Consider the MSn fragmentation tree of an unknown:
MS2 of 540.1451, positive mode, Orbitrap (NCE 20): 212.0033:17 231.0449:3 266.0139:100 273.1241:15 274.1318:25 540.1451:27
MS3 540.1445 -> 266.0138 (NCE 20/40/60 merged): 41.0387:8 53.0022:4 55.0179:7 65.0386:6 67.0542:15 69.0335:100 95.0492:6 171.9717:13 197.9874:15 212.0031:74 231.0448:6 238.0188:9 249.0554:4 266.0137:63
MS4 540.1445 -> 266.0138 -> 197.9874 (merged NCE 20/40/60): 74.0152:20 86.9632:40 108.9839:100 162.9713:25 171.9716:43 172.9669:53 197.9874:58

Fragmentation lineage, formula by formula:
C28H28Cl2N3O4+ -(C15H18N2O3)-> C13H10Cl2NO+ -(C4H4O)-> C9H6Cl2N+
1. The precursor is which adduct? [M+H]+
2. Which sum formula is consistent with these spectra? C28H27Cl2N3O4
3. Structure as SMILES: Cn1cc(C(=O)O)c2ccc(N3CCC(OCc4c(-c5c(Cl)cccc5Cl)noc4C4CC4)CC3)cc21
